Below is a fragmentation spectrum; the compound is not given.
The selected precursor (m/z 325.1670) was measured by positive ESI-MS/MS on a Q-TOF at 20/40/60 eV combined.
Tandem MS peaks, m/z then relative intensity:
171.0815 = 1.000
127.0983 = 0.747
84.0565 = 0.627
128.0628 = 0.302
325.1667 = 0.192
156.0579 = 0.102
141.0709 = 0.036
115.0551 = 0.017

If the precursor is [M+H]+, then M = 325.1670 - 1.0073 = 324.1597 Da.
Filtering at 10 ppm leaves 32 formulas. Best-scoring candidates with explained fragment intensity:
C15H21FN4O3 -0.1 ppm, 100%
C11H20N10S +1.3 ppm, 100%
C18H20N4O2 +3.4 ppm, 100%
C13H21ClN8 +6.0 ppm, 100%
C13H18F2N8 -7.8 ppm, 100%
Fragment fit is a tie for C18H20N4O2 and C11H20N10S. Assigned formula C18H20N4O2 (+3.4 ppm, RDBE 11).
Which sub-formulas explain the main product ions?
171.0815 C12H11O+, loss of C6H10N4O
141.0709 C11H9+, loss of C7H12N4O2
128.0628 C10H8+, loss of C8H13N4O2
127.0983 C5H11N4+, loss of C13H10O2
84.0565 C3H6N3+, loss of C15H15NO2
Cleaved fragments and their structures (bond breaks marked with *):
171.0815 *Cc1cccc2ccc(OC)cc12
141.0709 *Cc1cccc2ccc(*)cc12
128.0628 *c1ccc2cccc(*)c2c1
127.0983 *N(C)Cc1ncnn1C
Correct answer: COc1ccc2cccc(CC(=O)N(C)Cc3ncnn3C)c2c1 with formula C18H20N4O2
